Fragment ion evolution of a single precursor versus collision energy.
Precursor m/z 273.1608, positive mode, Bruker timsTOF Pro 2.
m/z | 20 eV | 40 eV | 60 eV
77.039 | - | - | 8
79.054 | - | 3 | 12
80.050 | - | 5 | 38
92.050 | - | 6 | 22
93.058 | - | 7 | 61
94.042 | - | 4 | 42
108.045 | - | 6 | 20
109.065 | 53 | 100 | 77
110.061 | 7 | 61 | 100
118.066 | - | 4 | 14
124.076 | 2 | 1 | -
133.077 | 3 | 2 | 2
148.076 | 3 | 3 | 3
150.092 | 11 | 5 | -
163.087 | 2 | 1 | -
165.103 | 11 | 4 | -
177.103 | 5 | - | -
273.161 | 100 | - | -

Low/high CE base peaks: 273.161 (C16H21N2O2+) / 110.061 (C6H8NO+).
Which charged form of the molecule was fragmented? [M+H]+
Key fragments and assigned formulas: 165.103 C9H13N2O+, 150.092 C9H12NO+, 118.066 C8H8N+, 110.061 C6H8NO+, 109.065 C7H9O+, 108.045 C6H6NO+, 94.042 C6H6O+, 93.058 C6H7N+
Determine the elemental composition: C16H20N2O2
In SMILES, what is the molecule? CCc1ccc(CNC2CCOC2c2cccnc2)o1
